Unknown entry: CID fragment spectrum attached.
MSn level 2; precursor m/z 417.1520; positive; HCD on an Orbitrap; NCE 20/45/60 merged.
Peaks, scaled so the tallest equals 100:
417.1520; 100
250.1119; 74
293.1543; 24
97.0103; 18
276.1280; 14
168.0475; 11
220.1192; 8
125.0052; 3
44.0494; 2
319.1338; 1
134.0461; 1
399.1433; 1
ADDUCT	[M+H]+
FORMULA	C19H24N6OS2
GROUPS	amide, thioether, piperidine, thiophene, pyrazole, pyrimidine
SMILES	C(C(=O)NCCn1ncc2c(N3CCCCC3)nc(SC)nc21)c1cccs1
